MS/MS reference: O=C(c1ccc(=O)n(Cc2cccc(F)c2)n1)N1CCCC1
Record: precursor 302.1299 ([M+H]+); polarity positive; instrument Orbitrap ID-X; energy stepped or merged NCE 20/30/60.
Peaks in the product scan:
109.0446,1000; 249.0671,336; 302.1302,635
